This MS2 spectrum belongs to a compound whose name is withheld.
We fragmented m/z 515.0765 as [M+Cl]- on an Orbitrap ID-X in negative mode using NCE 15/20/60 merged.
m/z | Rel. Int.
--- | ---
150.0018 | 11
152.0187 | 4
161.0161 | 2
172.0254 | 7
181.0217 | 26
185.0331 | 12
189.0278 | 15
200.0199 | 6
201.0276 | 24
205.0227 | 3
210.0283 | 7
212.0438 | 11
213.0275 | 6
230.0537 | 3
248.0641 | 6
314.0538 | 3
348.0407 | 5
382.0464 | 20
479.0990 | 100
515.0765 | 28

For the [M+Cl]- case the neutral comes to 515.0765 - 34.9694 = 480.1071 Da.
The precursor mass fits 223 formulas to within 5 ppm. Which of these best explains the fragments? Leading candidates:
C25H22FN2O3PS -0.4 ppm, 100%
C15H20F3N8O3PS +0.5 ppm, 100%
C24H18F2N4O3S +0.7 ppm, 100%
C21H19F3N4O4S -1.7 ppm, 100%
Although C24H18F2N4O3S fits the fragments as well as C21H19F3N4O4S does, the formula is C21H19F3N4O4S (-1.7 ppm, RDBE 13).
Top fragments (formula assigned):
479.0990 C21H18F3N4O4S-, loss of hydrogen chloride (ClH)
212.0438 C9H5F3N3-, loss of C12H14ClNO4S
201.0276 C8H4F3N2O-, loss of C13H15ClN2O3S
189.0278 C7H4F3N2O-, loss of C14H15ClN2O3S
185.0331 C8H4F3N2-, loss of C13H15ClN2O4S
181.0217 C8H3F2N2O-, loss of C13H16ClFN2O3S
150.0018 C7H4NOS-, loss of C14H15ClF3N3O3
Candidate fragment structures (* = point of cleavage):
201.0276 *CNc1ccc(C(F)(F)F)cc1[N+](*)=O
189.0278 *Nc1ccc(C(F)(F)F)cc1[N+](*)=O
150.0018 *NC(=O)c1ccccc1S*
The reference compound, Cc1cc(CSc2ccccc2C(=O)NCCNc2ccc(C(F)(F)F)cc2[N+](=O)[O-])on1, has the formula C21H19F3N4O4S.
